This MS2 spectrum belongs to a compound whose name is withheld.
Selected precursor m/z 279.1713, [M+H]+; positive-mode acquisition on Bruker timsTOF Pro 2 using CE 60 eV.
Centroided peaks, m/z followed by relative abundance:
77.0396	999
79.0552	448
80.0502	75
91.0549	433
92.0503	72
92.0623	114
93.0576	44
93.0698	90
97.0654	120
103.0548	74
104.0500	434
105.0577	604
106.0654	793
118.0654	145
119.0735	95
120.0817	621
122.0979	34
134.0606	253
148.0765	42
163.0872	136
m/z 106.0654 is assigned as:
C7H8N+
Neutral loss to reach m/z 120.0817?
C7H13NO3
Determine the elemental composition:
C15H22N2O3
Putative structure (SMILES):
CC1OCCC1(O)CNC(=O)c1cccc(N(C)C)c1
